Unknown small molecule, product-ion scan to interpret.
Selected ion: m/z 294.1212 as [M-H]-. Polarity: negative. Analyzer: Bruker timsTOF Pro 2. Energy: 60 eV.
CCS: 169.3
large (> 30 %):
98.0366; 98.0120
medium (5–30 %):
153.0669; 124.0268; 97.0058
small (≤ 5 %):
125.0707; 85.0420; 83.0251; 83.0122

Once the [M-H]- adduct is accounted for, M = 294.1212 + 1.0073 = 295.1285 Da.
Entry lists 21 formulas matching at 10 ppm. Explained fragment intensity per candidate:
C12H17N5O4 +1.4 ppm, 100%
C10H22N3O5P -4.2 ppm, 100%
C12H20ClF2N3O +7.4 ppm, 100%
C11H20F2N3O2P +8.0 ppm, 100%
C10H16F3N5O2 +9.7 ppm, 100%
Rather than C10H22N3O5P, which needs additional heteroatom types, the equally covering C12H17N5O4 is selected (+1.4 ppm, RDBE 7).
Working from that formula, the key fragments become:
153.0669 C7H9N2O2-, loss of C5H7N3O2
125.0707 C6H9N2O-, loss of C6H7N3O3
98.0366 C3H4N3O-, loss of C9H12N2O3
85.0420 C3H5N2O-, loss of C9H11N3O3
83.0251 C3H3N2O-, loss of C9H13N3O3
Putative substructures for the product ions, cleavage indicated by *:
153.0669 *NC1CC(=O)N(C(C)C)C1=O
98.0366 *n1ncn(C)c1=O
Verdict: CC(C)N1C(=O)CC(NC(=O)Cn2ncn(C)c2=O)C1=O (formula C12H17N5O4).
